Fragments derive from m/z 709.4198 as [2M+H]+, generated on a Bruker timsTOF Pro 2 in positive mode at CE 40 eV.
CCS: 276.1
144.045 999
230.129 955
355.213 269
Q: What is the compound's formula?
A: C20H26N4O2
Q: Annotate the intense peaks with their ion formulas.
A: 355.213 C20H27N4O2+; 230.129 C13H16N3O+; 144.045 C9H6NO+
Q: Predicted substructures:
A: amide; urea; benzene ring; indole; piperazine
Q: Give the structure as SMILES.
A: O=C(NC1CCCCC1)N1CCN(C(=O)c2ccc3[nH]ccc3c2)CC1
